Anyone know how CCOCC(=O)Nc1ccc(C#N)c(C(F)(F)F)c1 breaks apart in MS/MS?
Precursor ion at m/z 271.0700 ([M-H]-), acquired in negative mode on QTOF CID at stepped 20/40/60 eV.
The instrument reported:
high (above 30% of base peak): [185.034, 271.070]
mid (5-30%): [183.018, 184.026, 186.027, 243.039]
low (below 5%): [225.028]
Collision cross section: 155.5
